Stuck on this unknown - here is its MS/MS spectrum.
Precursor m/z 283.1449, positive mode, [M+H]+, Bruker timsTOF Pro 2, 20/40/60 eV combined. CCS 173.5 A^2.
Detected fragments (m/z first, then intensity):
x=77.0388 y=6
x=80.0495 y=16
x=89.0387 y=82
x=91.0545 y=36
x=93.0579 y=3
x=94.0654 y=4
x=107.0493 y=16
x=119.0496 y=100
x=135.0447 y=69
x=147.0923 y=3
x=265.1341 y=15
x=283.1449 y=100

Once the [M+H]+ adduct is accounted for, M = 283.1449 - 1.0073 = 282.1376 Da.
Got 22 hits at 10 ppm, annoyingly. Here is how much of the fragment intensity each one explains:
C14H19FN2O3 -1.2 ppm, 100%
C17H18N2O2 +2.8 ppm, 100%
C15H23O3P -3.0 ppm, 88%
C14H22N2O2S -9.1 ppm, 96%
Result: C17H18N2O2 (+2.8 ppm, RDBE 10). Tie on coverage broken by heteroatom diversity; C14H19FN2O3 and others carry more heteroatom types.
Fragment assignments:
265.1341 C17H17N2O+, loss of water (H2O)
135.0447 C8H7O2+, loss of C9H12N2
119.0496 C8H7O+, loss of C9H12N2O
107.0493 C7H7O+, loss of C10H12N2O
91.0545 C7H7+, loss of C10H12N2O2; benzyl/tropylium
89.0387 C7H5+, loss of C10H14N2O2
80.0495 C5H6N+, loss of C12H13NO2
Observed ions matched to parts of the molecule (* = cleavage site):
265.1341 *Cc1cccc(C(=O)N2CCCC2c2ccncc2)c1
135.0447 *C(=O)c1cccc(CO)c1
119.0496 *Cc1cccc(C(*)=O)c1
107.0493 *c1cccc(CO)c1
The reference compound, O=C(c1cccc(CO)c1)N1CCCC1c1ccncc1, has the formula C17H18N2O2.
